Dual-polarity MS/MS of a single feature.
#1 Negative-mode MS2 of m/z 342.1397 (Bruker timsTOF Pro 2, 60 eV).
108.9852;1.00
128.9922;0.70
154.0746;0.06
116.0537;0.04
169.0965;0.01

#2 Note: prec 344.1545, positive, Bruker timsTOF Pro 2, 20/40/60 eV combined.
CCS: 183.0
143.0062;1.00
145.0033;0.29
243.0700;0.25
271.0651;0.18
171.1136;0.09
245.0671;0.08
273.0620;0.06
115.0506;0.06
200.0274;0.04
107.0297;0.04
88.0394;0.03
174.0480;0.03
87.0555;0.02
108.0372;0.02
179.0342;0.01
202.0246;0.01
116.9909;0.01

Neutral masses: 343.1470 from 342.1397 as [M-H]-; 343.1472 from 344.1545 as [M+H]+.
Q: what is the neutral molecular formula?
C16H23ClFN3O2
Peak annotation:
from the [M+H]+ precursor, 271.0651 C12H13ClFN2O2+, 243.0700 C11H13ClFN2O+, 171.1136 C8H15N2O2+, 143.0062 C7H5ClF+, 115.0506 C4H7N2O2+
What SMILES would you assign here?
CCC(C)NC(=O)C(C)NC(=O)N(C)Cc1ccc(Cl)c(F)c1
